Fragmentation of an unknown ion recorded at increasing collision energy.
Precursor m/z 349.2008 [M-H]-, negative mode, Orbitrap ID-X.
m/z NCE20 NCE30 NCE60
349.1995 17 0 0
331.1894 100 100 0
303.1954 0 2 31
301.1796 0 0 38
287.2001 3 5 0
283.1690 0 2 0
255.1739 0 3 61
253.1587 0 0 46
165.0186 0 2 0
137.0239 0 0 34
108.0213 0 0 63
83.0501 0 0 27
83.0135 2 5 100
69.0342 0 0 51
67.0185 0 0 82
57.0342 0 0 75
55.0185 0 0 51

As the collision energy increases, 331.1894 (C20H27O4-) gives way to 83.0135 (C4H3O2-) as the dominant ion.
What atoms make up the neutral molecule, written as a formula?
C20H30O5
Molecular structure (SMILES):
C=C1CCC2C(C)(CO)C(O)CCC2(C)C1CC(O)C1=CCOC1=O
Family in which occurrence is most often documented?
Acanthaceae
